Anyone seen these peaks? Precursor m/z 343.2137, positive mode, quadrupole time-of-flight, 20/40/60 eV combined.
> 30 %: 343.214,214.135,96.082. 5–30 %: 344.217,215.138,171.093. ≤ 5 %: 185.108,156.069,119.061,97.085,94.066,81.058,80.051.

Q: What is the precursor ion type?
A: [M+H]+
Q: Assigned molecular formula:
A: C19H26N4O2
Q: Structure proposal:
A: O=C(CCN1CCC(c2nc3ccccc3[nH]2)CC1)N1CCOCC1
